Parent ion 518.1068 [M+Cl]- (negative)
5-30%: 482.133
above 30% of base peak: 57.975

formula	C23H22FN5O4S
precursor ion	C23H22ClFN5O4S-
fragments	482.133 C23H21FN5O4S-
smiles	COc1ccc(NC(=O)C2CCN(C(=O)c3nnc(C(=O)Nc4ccc(F)cc4)s3)CC2)cc1
name	1-{5-[(4-FLUOROPHENYL)CARBAMOYL]-1,3,4-THIADIAZOLE-2-CARBONYL}-N-(4-METHOXYPHENYL)PIPERIDINE-4-CARBOXAMIDE
instrument	Orbitrap ID-X
collision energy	NCE 20
